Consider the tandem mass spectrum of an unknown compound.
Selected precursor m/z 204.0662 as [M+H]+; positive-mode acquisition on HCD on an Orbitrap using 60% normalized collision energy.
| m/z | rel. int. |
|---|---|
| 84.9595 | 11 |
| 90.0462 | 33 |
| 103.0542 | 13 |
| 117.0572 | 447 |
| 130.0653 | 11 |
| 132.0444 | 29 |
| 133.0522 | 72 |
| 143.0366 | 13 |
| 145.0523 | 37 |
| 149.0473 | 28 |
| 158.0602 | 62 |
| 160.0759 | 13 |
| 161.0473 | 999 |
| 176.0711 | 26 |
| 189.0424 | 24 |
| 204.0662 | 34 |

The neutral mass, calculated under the [M+H]+ assumption, is 204.0662 - 1.0073 = 203.0589 Da.
The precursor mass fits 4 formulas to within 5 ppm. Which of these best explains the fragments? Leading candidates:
C6H12F3NOS -1.2 ppm, 1%
C8H10FNO4 -2.3 ppm, 2%
C11H9NO3 +3.4 ppm, 99%
C9H11F2NS +4.4 ppm, 28%
m/z 161.0473 fits C9H7NO2+ from C11H9NO3 but has no sub-formula in C9H11F2NS.
Formula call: C11H9NO3 | +3.4 ppm | RDBE 8
Product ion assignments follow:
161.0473 C9H7NO2+, loss of C2H3O
158.0602 C10H8NO+, loss of formic acid (or H2O + CO) (CH2O2)
145.0523 C9H7NO+, loss of C2H3O2
117.0572 C8H7N+, loss of C3H3O3
Bond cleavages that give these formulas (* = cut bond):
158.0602 *c1ccnc2ccc(OC)cc12
145.0523 *Oc1ccc2nccc(*)c2c1
Name: Quininic acid; Formula: C11H9NO3; SMILES: O=C(O)c1ccnc2ccc(OC)cc12
Class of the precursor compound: Quinoline carboxylic acids
